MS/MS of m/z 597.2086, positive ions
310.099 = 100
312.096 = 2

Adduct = [2M+Na]+
Neutral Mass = 287.1092
Formula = C15H17N3OS
Fragments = 310.099 C15H17N3NaOS+
Instrument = Bruker timsTOF Pro 2
Collision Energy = 20 eV
Ccs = 219.7
